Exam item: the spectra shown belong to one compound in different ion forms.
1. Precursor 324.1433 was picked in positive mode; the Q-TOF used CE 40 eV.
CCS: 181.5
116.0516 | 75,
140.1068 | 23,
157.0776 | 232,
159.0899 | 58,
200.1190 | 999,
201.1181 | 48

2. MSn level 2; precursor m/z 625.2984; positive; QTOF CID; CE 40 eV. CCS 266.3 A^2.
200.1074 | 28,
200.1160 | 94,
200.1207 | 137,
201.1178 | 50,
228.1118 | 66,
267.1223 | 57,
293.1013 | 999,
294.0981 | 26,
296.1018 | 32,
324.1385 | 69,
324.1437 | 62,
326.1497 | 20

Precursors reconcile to 301.1541 from 324.1433 as [M+Na]+, 301.1546 from 625.2984 as [2M+Na]+.
{"formula": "C15H19N5O2", "fragments": "from the [M+Na]+ precursor, 200.1190 C12H14N3+, 157.0776 C10H9N2+", "smiles": "N(C)(CC(=O)NC(=O)NC)Cc1nc(C)c2ccccc2n1"}
